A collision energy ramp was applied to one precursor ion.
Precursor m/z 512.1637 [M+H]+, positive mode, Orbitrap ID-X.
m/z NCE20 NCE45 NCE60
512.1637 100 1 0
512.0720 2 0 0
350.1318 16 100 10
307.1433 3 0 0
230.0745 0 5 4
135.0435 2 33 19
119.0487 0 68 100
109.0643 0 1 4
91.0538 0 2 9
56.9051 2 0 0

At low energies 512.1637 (C29H26N3O4S+) dominates the spectrum; 119.0487 (C8H7O+) does so at high energies.
Which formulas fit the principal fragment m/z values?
350.1318 C20H20N3OS+; 135.0435 C8H7O2+; 119.0487 C8H7O+
Which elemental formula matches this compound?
C29H25N3O4S
Structural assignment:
Cc1ccccc1C(=O)N1CCc2cc(-c3nc(NC(=O)Cc4ccc5c(c4)OCO5)sc3C)ccc21
